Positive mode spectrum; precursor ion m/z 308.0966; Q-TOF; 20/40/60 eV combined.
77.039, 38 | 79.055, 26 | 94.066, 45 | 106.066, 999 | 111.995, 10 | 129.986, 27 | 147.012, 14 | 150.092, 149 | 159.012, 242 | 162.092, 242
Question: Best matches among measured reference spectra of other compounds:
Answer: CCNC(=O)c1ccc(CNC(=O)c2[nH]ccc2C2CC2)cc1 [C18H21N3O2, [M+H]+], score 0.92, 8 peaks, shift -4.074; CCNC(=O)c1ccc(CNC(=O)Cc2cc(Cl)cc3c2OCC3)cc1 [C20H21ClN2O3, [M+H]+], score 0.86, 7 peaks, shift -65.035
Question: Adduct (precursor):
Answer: [M+H]+
Question: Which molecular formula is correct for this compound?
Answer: C15H15ClFN3O
Question: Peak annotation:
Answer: 162.092 C10H12NO+, 159.012 C6H5ClFN2+, 150.092 C9H12NO+, 106.066 C7H8N+, 94.066 C6H8N+
Question: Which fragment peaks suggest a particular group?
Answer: 77.039 = phenyl
Question: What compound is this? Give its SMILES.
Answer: c1cc(CNc2ncc(Cl)cc2F)ccc1C(=O)NCC
